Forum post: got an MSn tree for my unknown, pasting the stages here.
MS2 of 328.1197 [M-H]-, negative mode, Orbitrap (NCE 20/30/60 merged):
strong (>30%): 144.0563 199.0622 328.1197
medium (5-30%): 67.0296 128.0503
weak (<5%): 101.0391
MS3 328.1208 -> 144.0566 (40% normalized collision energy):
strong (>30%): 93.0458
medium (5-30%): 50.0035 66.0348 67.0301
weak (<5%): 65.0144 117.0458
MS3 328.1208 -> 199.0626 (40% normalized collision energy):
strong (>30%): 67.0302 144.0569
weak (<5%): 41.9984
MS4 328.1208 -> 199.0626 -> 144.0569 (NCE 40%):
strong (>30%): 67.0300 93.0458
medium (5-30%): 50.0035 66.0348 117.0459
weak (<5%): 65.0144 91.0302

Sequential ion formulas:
C19H14N5O- -(C11H8N2O)-> C8H6N3-
C19H14N5O- -(C9H7N)-> C10H7N4O- -(C2HNO)-> C8H6N3-
1. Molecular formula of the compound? C19H15N5O
2. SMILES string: O=C(NCc1ccnc(-n2ccnc2)c1)c1cncc2ccccc12
